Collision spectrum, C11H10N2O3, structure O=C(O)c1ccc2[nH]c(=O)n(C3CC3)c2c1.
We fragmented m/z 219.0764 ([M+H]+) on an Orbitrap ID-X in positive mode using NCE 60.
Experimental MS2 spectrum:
41.0384 = 27 | 92.0491 = 60 | 105.0444 = 22 | 117.0444 = 22 | 119.0600 = 100 | 151.0500 = 20 | 161.0342 = 27 | 163.0500 = 44
